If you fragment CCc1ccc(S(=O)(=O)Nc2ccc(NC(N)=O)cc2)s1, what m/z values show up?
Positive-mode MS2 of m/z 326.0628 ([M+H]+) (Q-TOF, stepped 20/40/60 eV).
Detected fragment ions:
major | 107.061
moderate | 80.050, 150.067, 326.063
